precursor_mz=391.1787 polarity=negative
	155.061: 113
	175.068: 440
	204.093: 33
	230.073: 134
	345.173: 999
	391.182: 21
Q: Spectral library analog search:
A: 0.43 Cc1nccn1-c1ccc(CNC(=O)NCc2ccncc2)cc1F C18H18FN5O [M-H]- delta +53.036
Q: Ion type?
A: [M+HCOO]-
Q: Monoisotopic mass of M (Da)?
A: 346.1805
Q: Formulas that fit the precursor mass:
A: C18H23FN4O2 (0.0 ppm), C19H27N2O2P (-1.5 ppm), C17H30O5S (-2.6 ppm), C12H29Cl2FN6 (-2.8 ppm), C16H22F4N4 (+7.0 ppm); 42 CHNOPSFCl formulas within 10 ppm
Q: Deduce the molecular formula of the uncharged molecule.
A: C18H23FN4O2
Q: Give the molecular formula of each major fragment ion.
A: 345.173 C18H22FN4O2-; 230.073 C12H9FN3O-; 204.093 C11H11FN3-; 175.068 C10H8FN2-; 155.061 C10H7N2-
Q: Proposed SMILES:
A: Cc1nccn1-c1ccc(CNC(=O)NC(C)C2CCCO2)cc1F
Q: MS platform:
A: Bruker timsTOF Pro 2
Q: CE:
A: 20/40/60 eV combined
Q: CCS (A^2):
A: 198.5
